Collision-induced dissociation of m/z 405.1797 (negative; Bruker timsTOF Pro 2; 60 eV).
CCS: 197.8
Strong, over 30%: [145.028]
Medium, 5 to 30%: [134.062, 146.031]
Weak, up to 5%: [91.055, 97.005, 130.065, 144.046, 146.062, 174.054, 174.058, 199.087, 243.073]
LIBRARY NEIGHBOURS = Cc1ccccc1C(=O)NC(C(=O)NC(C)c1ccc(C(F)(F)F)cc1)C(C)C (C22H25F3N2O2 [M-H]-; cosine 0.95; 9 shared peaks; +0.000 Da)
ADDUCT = [M-H]-
CANDIDATE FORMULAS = C17H31N2O7P (+0.2 ppm), C22H25F3N2O2 (+0.4 ppm), C12H26F4N8OS (-4.1 ppm), C12H29ClF2N8OS (+6.9 ppm), C20H33ClFO3P (+7.4 ppm); 115 CHNOPSFCl formulas within 10 ppm
FORMULA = C22H25F3N2O2
FRAGMENTS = 145.028 C7H4F3-, 144.046 C9H6NO-, 91.055 C7H7-
SMILES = C(=O)(NC(C)c1cccc(C(F)(F)F)c1)C(NC(=O)c1ccccc1C)C(C)C
